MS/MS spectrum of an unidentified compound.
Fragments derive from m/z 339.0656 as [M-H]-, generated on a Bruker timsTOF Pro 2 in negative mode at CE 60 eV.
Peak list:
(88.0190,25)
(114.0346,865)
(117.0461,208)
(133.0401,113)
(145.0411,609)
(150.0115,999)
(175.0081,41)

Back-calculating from [M-H]-, 339.0656 + 1.0073 yields a neutral mass of 340.0729 Da.
Mass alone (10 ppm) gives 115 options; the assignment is C17H13ClN4O2, error +0.5 ppm, RDBE 13.
Peak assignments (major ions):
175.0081 C9H4ClN2-, loss of C8H8N2O2
150.0115 C8H5ClN-, loss of C9H7N3O2
145.0411 C8H5N2O-, loss of C9H7ClN2O
133.0401 C7H5N2O-, loss of C10H7ClN2O
117.0461 C7H5N2-, loss of C10H7ClN2O2
114.0346 C8H4N-, loss of C9H8ClN3O2
Interpreted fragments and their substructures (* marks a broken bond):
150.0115 *c1cc2ccc(Cl)cc2[nH]1
145.0411 *Cc1ccc2[nH]c(=O)[nH]c2c1
133.0401 *c1ccc2[nH]c(=O)[nH]c2c1
114.0346 *c1ccc2cc(*)[nH]c2c1
Structure: O=C(NCc1ccc2[nH]c(=O)[nH]c2c1)c1cc2ccc(Cl)cc2[nH]1 (C17H13ClN4O2).
